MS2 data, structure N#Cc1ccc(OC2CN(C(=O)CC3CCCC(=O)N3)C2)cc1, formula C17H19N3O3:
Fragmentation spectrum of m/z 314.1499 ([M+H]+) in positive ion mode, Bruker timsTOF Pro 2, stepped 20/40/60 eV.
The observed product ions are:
DOMINANT (>30%):
98.060 [C5H8NO+] / 314.150 [C17H20N3O3+] / 217.098 [C12H13N2O2+]
INTERMEDIATE (5-30%):
175.087 [C10H11N2O+] / 132.045 [C8H6NO+] / 176.027 / 70.065 [C4H8N+] / 140.071 [C7H10NO2+] / 130.066 [C9H8N+]
MINOR (<5%):
141.059 [C10H7N+] / 158.060 [C10H8NO+] / 77.039 [C6H5+]
